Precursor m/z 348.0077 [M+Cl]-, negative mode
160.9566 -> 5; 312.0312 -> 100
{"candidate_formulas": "C13H13Cl2N3O2 (-0.6 ppm), C8H10ClF2N5O4 (-2.0 ppm), C7H14ClF2NO8 (+2.2 ppm), C7H13ClF4N3O2P (+4.1 ppm); 35 CHNOPSFCl formulas within 5 ppm", "formula": "C13H13Cl2N3O2", "groups": "amide; benzene ring; pyrazole; aryl chloride", "smiles": "Cc1cc(NC(=O)COc2ccc(Cl)cc2Cl)n(C)n1", "instrument": "Orbitrap ID-X", "collision_energy": "NCE 15"}
